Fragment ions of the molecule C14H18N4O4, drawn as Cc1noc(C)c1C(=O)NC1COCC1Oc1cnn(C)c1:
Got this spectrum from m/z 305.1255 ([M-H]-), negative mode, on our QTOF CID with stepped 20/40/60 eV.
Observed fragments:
m_z = [96.0456,97.0410,207.0768,208.0747,305.1263];
height = [0.21,0.47,0.42,0.16,1.00];
CCS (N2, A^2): 166.4
